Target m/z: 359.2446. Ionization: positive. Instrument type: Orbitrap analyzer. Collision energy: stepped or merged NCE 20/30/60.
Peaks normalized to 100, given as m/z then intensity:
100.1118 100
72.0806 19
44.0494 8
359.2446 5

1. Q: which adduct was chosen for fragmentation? [M+H]+
2. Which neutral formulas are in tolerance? C13H30N10S (-0.7 ppm), C20H30N4O2 (+1.2 ppm), C18H35N2O3P (-3.4 ppm); 15 CHNOPSFCl formulas within 5 ppm
3. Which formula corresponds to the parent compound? C20H30N4O2
4. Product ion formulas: 100.1118 C6H14N+; 72.0806 C4H10N+; 44.0494 C2H6N+
5. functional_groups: amide, tertiary amine, benzene ring, imidazole
6. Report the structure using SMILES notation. CCCCc1nc2cc(C=CC(=O)NO)ccc2n1CCN(CC)CC
7. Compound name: Pracinostat
